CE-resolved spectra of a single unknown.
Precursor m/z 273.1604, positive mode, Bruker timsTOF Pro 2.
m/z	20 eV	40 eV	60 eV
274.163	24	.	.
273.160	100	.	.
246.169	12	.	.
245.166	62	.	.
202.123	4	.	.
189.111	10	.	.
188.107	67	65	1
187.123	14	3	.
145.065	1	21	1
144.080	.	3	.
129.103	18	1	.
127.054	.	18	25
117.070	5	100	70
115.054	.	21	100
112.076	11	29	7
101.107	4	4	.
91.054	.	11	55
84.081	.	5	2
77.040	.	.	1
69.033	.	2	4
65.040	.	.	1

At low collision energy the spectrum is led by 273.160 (C16H21N2O2+); at high energy, 115.054 (C9H7+) takes over.
How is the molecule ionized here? [M+H-NH3]+
Top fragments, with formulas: 245.166 C15H21N2O+; 188.107 C12H14NO+; 187.123 C12H15N2+; 145.065 C10H9O+; 129.103 C6H13N2O+; 127.054 C10H7+; 117.070 C9H9+; 115.054 C9H7+
Q: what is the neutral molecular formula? C16H23N3O2
What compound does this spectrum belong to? 4-(4-amino-4-phenylbutanoyl)-3,3-dimethylpiperazin-2-one
Structure, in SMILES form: CC1(C)C(=O)NCCN1C(=O)CCC(N)c1ccccc1
